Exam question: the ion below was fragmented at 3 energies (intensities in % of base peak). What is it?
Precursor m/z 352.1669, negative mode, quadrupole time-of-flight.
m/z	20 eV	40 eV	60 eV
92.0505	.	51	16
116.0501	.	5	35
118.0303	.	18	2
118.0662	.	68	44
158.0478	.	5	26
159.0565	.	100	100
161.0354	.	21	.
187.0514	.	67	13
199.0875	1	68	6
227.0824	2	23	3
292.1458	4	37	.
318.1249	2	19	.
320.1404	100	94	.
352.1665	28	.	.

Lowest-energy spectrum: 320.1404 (C19H18N3O2-) on top. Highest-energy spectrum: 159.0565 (C9H7N2O-) on top.
1. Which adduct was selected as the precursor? [M-H]-
2. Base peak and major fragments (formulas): 320.1404 C19H18N3O2-; 318.1249 C19H16N3O2-; 292.1458 C18H18N3O-; 227.0824 C13H11N2O2-; 199.0875 C12H11N2O-; 187.0514 C10H7N2O2-; 161.0354 C8H5N2O2-; 159.0565 C9H7N2O-
3. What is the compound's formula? C20H23N3O3
4. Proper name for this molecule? methyl N-(3-{4-[(pyridin-3-yl)methyl]piperidine-1-carbonyl}phenyl)carbamate
5. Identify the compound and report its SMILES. COC(=O)Nc1cccc(C(=O)N2CCC(Cc3cccnc3)CC2)c1
